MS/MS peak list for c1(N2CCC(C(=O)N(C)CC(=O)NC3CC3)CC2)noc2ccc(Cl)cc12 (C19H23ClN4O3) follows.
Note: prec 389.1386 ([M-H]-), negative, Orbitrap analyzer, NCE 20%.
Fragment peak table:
- > 30 %: 127.0870 / 389.1384 / 151.9902
- 5–30 %: 167.0009 / 332.0802 / 306.1006 / 221.1285
